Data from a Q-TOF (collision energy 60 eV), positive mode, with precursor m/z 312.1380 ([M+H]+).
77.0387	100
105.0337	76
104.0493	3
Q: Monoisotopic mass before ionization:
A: 311.1304
Q: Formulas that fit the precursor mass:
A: C14H21N3O3S (+1.2 ppm), C12H26NO4PS (-4.2 ppm), C11H23Cl2N5O (+8.9 ppm); 35 CHNOPSFCl formulas within 10 ppm
Q: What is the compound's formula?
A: C14H21N3O3S
Q: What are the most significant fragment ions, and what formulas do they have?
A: 105.0337 C7H5O+, 77.0387 C6H5+
Q: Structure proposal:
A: CN(C)S(=O)(=O)NC1CCCN(C(=O)c2ccccc2)C1
